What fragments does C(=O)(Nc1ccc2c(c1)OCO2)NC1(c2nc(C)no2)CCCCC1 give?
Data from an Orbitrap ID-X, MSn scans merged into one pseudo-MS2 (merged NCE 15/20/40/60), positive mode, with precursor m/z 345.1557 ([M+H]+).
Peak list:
Dominant: m/z 98.0963; 182.1288
Intermediate: m/z 56.0494; 138.0548; 80.0493; 81.0697; 79.0541; 108.0442; 65.0385; 345.1555
Minor: m/z 165.1022; 55.0542
